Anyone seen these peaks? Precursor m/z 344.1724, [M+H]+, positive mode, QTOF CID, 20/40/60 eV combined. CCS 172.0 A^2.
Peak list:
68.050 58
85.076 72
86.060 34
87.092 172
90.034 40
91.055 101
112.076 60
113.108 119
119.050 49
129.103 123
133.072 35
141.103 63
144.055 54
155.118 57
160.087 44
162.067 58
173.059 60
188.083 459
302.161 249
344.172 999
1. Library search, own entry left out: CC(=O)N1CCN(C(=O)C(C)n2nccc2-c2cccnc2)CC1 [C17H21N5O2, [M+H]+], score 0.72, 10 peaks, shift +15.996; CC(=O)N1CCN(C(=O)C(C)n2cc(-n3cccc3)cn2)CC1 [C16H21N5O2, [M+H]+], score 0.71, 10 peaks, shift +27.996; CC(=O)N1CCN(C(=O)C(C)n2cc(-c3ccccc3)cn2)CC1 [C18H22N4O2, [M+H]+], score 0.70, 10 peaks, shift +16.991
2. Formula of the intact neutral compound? C17H21N5O3
3. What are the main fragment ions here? 302.161 C15H20N5O2+; 188.083 C10H10N3O+; 129.103 C6H13N2O+; 113.108 C6H13N2+; 87.092 C4H11N2+
4. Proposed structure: N1(C(C)=O)CCN(C(=O)C(C)Oc2cccc(-n3cncn3)c2)CC1
